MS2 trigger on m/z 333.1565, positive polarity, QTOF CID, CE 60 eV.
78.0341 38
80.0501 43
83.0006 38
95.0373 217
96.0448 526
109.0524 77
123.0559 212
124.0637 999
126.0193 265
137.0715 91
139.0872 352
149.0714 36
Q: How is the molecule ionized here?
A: [M+H]+
Q: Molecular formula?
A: C16H20N4O4
Q: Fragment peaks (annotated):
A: 139.0872 C7H11N2O+, 126.0193 C5H4NO3+, 124.0637 C6H8N2O+, 123.0559 C6H7N2O+, 96.0448 C5H6NO+
Q: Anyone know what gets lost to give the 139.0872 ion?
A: C9H10N2O3
Q: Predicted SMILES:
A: COc1cc(C(=O)N2CCC(Oc3cccnc3N(C)C)C2)on1
